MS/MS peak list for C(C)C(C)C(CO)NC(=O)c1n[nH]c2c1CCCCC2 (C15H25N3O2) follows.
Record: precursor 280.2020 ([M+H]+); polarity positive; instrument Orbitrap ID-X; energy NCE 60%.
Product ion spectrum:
# S [>30%]
181.0972 / 163.0866 / 135.0916
# M [5-30%]
162.1026 / 118.0650 / 108.0807 / 107.0603 / 95.0728 / 94.0650 / 93.0572 / 91.0541 / 81.0446 / 55.0542
# W [<5%]
120.0681 / 116.0494 / 100.1119 / 83.0854 / 80.0493 / 67.0541 / 44.0494
